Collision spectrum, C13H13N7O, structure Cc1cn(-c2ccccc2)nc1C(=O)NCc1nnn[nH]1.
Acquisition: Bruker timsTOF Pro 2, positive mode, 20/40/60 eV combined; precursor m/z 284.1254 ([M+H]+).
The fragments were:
185.0723 = 999 (C11H9N2O+)
142.0530 = 79 (C9H6N2+)
77.0394 = 76 (C6H5+)
130.0657 = 58
128.0506 = 52 (C9H6N+)
117.0576 = 35
104.0503 = 34
184.0869 = 29 (C11H10N3+)
103.0547 = 21
155.0609 = 20 (C10H7N2+)
